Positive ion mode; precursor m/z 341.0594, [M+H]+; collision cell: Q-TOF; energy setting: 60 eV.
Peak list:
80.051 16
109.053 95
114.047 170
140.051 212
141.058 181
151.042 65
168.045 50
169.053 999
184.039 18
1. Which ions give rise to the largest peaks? 168.045 C11H6NO+; 140.051 C10H6N+; 109.053 C6H7NO+
2. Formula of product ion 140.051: C10H6N+
3. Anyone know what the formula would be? C17H12N2O4S
4. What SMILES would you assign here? O=C1Nc2ccc(S(=O)(=O)Nc3ccccc3O)c3cccc1c23
